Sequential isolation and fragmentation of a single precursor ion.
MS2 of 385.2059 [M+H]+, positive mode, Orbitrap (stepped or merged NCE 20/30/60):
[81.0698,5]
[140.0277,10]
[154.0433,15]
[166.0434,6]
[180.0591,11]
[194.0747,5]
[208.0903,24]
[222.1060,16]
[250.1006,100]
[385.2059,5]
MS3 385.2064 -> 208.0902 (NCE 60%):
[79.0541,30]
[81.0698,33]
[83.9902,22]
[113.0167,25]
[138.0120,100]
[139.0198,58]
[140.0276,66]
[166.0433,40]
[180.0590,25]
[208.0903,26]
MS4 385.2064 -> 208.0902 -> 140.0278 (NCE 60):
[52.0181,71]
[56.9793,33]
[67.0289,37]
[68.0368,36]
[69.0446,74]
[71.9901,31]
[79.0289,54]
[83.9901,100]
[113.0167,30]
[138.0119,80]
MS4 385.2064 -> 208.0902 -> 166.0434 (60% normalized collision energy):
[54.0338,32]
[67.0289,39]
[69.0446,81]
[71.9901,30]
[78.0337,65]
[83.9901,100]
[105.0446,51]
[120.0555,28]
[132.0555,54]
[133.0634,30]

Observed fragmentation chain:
C21H29N4OS+ -(C11H15NO)-> C10H14N3S+ -(C5H8)-> C5H6N3S+
C21H29N4OS+ -(C11H15NO)-> C10H14N3S+ -(C3H6)-> C7H8N3S+
What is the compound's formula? C21H28N4OS
Enter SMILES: CCc1cccc(C)c1NC(=O)CSc1nccnc1N1CCCC(C)C1
